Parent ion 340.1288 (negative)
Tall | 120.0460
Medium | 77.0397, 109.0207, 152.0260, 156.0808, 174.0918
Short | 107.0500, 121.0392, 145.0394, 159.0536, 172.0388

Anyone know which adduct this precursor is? [M-H]-. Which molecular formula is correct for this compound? C16H18F3N3O2. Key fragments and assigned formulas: 174.0918 C11H12NO-, 156.0808 C11H10N-, 152.0260 C9H2N3-, 120.0460 C7H6NO-, 77.0397 C6H5-. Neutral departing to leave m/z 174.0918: C5H5F3N2O. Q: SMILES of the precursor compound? CC(C)C(NC(=O)c1ccccc1)c1nc(CCC(F)(F)F)no1. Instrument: Bruker timsTOF Pro 2. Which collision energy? 40 eV. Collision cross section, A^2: 183.1.
